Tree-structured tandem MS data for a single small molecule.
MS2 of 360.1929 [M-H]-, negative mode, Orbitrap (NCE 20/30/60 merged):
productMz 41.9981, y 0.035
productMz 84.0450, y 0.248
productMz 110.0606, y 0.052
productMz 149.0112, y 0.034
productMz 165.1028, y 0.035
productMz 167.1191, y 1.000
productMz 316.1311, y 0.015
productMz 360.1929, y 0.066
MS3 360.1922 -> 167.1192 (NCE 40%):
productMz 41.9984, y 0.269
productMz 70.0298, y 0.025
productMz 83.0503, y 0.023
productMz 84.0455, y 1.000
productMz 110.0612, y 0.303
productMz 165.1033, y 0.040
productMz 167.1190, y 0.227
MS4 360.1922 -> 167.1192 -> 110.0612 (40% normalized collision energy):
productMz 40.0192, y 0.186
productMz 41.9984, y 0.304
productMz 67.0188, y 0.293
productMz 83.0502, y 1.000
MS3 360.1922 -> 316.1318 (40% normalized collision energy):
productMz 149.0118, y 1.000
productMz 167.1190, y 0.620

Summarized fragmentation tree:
C19H26N3O4- -(C10H11NO3)-> C9H15N2O- -(C3H7N)-> C6H8NO-
C19H26N3O4- -(C3H8)-> C16H18N3O4-
Formula: C19H27N3O4
Smiles: N1(C(=O)Nc2ccc(OC)c(OCC)c2)CCC(NC(=O)C2CC2)CC1
